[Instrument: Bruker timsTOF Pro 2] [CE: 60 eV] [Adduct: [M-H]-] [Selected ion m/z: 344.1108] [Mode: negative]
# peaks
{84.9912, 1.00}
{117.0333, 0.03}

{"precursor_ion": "C16H17F3NO4-", "fragments": "84.9912 CF3O-", "formula": "C16H18F3NO4", "groups": "carboxylic acid; tertiary amine; benzene ring; morpholine; trifluoromethyl", "smiles": "O=C(O)C1(CN2CCOC(c3cccc(OC(F)(F)F)c3)C2)CC1"}
